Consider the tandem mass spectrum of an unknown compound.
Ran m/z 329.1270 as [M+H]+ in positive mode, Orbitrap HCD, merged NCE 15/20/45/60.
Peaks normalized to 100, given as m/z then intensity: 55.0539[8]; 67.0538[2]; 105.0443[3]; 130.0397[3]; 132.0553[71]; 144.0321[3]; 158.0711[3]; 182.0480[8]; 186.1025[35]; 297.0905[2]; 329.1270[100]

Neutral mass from [M+H]+: 329.1270 - 1.0073 = 328.1197 Da.
Mass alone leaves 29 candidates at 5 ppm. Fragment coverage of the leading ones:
C16H17ClN6 -1.8 ppm, 100%
C13H20N4O4S -2.4 ppm, 100%
C11H14F2N8O2 -3.2 ppm, 100%
C12H18FN6O2P -4.8 ppm, 100%
Coverage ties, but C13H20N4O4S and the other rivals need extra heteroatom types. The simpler C16H17ClN6 is right (-1.8 ppm; RDBE 11).
How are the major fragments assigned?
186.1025 C11H12N3+, loss of C5H6ClN3
182.0480 C8H9ClN3+, loss of C8H9N3
158.0711 C9H8N3+, loss of C7H10ClN3
132.0553 C7H6N3+, loss of C9H12ClN3
55.0539 C4H7+, loss of C12H11ClN6
These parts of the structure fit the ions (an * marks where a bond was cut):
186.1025 *C1CCN(c2ccnc(C#N)c2)CC1
Answer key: 4-{4-[(5-chloropyrimidin-2-yl)(methyl)amino]piperidin-1-yl}pyridine-2-carbonitrile (C16H17ClN6); SMILES CN(c1ncc(Cl)cn1)C1CCN(c2ccnc(C#N)c2)CC1
